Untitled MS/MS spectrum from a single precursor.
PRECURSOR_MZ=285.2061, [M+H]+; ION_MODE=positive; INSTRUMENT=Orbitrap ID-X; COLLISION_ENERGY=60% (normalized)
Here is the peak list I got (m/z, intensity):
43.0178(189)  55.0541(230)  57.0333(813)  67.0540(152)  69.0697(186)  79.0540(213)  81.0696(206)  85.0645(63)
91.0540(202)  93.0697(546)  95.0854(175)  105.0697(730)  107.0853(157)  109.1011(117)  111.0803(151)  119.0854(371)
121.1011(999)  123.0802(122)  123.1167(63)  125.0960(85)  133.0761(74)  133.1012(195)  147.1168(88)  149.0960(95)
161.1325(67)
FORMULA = C16H28O4
RDBE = 3
SMILES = CCCCCCC1OC23OC1CCC2CCC(O)C3O
